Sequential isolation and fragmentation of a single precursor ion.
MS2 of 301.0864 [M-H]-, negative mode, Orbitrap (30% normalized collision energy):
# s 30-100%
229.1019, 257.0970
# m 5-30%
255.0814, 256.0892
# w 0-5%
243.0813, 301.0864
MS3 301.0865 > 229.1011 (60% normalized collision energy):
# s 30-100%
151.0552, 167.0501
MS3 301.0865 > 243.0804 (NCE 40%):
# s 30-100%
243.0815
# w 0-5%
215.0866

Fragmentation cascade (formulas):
C20H13O3- -(C2O3)-> C18H13-
C20H13O3- -(C2H2O2)-> C18H11O-
{"formula": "C20H14O3", "smiles": "O=C(O)c1ccccc1C(=O)c1ccc2c3c(cccc13)CC2"}
